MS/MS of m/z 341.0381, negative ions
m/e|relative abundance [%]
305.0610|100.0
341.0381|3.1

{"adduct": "[M+Cl]-", "formula": "C14H12ClFN4O", "precursor_ion": "C14H12Cl2FN4O-", "neutral_losses": "ClH (hydrogen chloride) to 305.0610", "smiles": "O=C(NC1CN(c2cnccn2)C1)c1cc(F)cc(Cl)c1", "name": "3-chloro-5-fluoro-N-[1-(pyrazin-2-yl)azetidin-3-yl]benzamide", "instrument": "Orbitrap ID-X", "collision_energy": "15% (normalized)"}
